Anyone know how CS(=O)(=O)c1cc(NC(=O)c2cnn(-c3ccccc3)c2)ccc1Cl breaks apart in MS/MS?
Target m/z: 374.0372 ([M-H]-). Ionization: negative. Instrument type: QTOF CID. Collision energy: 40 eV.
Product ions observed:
masses = { 92.0506,104.0507,116.0505,120.0454,125.0047,143.0617,166.0070,188.9651,203.9891,295.0525 };
heights = { 21,9,4,5,5,100,4,12,86,8 };
Collision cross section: 191.6
